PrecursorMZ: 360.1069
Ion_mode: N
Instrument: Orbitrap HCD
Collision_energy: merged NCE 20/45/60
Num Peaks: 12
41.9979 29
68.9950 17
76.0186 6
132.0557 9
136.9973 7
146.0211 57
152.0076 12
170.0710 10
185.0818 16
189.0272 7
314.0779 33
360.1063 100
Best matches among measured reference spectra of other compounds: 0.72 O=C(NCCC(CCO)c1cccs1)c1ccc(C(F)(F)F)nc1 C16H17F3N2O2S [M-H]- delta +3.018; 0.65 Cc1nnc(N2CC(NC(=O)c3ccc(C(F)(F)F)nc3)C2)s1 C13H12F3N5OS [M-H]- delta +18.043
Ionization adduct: [M-H]-
Which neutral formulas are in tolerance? C14H21ClFN5OS (+0.7 ppm), C17H14F3N5O (-2.4 ppm), C12H17F2N7O2S (+2.6 ppm), C11H19ClF3N5O3 (+3.7 ppm), C14H23F4NOS2 (-4.3 ppm); 45 CHNOPSFCl formulas within 5 ppm
Molecular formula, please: C17H14F3N5O
Canonical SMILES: Cc1cc2ncc3c(n2n1)CCN(C(=O)c1ccc(C(F)(F)F)nc1)C3
